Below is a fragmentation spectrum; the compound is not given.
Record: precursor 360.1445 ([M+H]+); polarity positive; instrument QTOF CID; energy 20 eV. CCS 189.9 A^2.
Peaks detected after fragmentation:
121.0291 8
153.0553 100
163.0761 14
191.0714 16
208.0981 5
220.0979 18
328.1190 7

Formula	C19H21NO6
Smiles	COC(=O)c1cc(CNC(=O)C2COc3cc(OC)ccc3C2)oc1C
Name	methyl 5-{[(7-methoxy-3,4-dihydro-2H-1-benzopyran-3-yl)formamido]methyl}-2-methylfuran-3-carboxylate
